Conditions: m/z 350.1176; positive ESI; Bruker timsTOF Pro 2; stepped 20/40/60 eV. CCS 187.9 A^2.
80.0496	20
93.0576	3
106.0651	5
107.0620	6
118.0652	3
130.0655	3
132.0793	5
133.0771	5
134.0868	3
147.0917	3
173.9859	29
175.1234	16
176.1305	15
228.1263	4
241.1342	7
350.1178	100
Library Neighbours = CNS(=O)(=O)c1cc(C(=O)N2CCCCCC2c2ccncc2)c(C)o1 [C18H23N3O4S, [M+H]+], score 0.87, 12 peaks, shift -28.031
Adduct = [M+H]+
Candidate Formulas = C15H17FN5O2P (-0.2 ppm), C16H19N3O4S (+2.0 ppm), C13H18ClF2N5O2 (-4.0 ppm), C12H23F3NO3PS (+4.3 ppm), C8H15F4N7O4 (-5.3 ppm); 86 CHNOPSFCl formulas within 10 ppm
Formula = C16H19N3O4S
Fragments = 241.1342 C15H17N2O+, 175.1234 C11H15N2+, 173.9859 C5H4NO4S+, 133.0771 C8H9N2+, 132.0793 C9H10N+, 107.0620 C6H7N2+, 106.0651 C7H8N+, 80.0496 C5H6N+
Smiles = NS(=O)(=O)c1cc(C(=O)N2CCCCCC2c2ccncc2)co1
